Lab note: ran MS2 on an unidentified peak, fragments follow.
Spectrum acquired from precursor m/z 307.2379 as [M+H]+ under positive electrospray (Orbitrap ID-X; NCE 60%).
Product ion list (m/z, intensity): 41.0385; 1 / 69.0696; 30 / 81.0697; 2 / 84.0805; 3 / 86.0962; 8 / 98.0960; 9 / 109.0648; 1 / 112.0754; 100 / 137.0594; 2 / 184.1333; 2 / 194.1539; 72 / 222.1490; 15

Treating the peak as [M+H]+ leaves a neutral of 307.2379 - 1.0073 = 306.2306 Da.
Even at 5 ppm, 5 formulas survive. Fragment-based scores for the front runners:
C18H30N2O2 -0.3 ppm, 100%
C13H31ClN6 +2.5 ppm, 28%
C11H30N8S -2.6 ppm, 29%
C11H27FN8O +4.7 ppm, 91%
Second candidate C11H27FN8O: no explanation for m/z 222.1490. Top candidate C18H30N2O2: C13H20NO2+.
Note: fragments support C18H30N2O2 best. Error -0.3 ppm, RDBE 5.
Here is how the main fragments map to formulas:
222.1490 C13H20NO2+, loss of piperidine (C5H11N)
194.1539 C12H20NO+, loss of C6H11NO
112.0754 C6H10NO+, loss of C12H21NO
98.0960 C6H12N+, loss of C12H19NO2
86.0962 C5H12N+, loss of C13H19NO2
84.0805 C5H10N+, loss of C13H21NO2; tetrahydropyridinium (piperidine type)
69.0696 C5H9+, loss of C13H22N2O2
Solution: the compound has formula C18H30N2O2 and SMILES O=C(C1CCC(C(=O)N2CCCCC2)CC1)N1CCCCC1.
